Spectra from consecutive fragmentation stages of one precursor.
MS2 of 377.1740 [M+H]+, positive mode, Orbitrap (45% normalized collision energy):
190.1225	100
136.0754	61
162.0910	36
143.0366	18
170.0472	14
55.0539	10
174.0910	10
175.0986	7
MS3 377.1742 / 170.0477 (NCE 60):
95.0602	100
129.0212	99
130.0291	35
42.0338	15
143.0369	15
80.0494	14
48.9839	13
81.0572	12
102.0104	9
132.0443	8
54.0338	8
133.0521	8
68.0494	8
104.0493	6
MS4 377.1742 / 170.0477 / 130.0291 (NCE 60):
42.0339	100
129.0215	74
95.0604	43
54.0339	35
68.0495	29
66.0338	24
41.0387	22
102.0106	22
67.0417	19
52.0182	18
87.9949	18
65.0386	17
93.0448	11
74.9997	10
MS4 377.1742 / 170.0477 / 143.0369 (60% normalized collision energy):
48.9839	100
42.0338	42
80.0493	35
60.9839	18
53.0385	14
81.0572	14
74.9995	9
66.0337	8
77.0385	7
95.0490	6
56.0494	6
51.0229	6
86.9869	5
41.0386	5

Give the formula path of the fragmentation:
C19H26ClN4O2+, minus C12H17NO2 gives C7H9ClN3+, minus C2H2N gives C5H7ClN2+
C19H26ClN4O2+, minus C12H17NO2 gives C7H9ClN3+, minus CHN gives C6H8ClN2+
Predicted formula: C19H25ClN4O2. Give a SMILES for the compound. C(=O)(Cn1nc(C)c(Cl)c1C)NC1CCN(c2ccccc2OC)CC1.
